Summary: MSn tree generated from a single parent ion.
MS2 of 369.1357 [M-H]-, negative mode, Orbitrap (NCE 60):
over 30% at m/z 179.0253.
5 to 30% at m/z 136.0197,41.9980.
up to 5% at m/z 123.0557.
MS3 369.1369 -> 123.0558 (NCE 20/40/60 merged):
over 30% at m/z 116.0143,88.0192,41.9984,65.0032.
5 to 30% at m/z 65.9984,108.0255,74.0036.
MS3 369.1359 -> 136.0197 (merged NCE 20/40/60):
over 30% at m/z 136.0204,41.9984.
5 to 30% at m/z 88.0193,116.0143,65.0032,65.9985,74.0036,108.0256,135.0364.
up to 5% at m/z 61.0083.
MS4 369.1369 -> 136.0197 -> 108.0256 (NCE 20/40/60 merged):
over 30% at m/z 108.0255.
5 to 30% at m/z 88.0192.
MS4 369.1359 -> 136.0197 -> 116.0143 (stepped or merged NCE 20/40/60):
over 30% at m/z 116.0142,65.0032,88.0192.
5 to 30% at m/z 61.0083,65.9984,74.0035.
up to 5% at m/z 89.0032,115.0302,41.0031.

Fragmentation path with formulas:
C19H18FN4O3- -(C13H11FN2O2)-> C6H7N2O-
{"formula": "C19H19FN4O3", "smiles": "[nH]1c(=O)n(C2CCN(C(=O)c3cccn3C)CC2)c(=O)c2cc(F)ccc12"}
